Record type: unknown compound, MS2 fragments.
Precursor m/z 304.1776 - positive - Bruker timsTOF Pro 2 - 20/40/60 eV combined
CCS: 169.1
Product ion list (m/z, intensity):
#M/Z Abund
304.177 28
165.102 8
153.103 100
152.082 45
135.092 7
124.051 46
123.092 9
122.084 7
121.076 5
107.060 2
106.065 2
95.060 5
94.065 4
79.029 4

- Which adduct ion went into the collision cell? [M+H]+
- What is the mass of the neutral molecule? 303.1695
- Assign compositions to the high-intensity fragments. 165.102 C9H13N2O+; 153.103 C8H13N2O+; 152.082 C7H10N3O+; 124.051 C5H6N3O+; 123.092 C7H11N2+
- Which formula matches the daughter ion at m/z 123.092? C7H11N2+
- Loss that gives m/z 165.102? C6H9N3O
- What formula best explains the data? C15H21N5O2
- RDBE: 8
- What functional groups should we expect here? aniline nitrogen; pyrazole; pyrimidine
- Write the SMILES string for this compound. CCOc1cc(NCC2CCOC2c2ccnn2C)ncn1
- Library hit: 6-ethoxy-N-{[(2R,3S)-2-(1-methyl-1H-pyrazol-5-yl)oxolan-3-yl]methyl}pyrimidin-4-amine
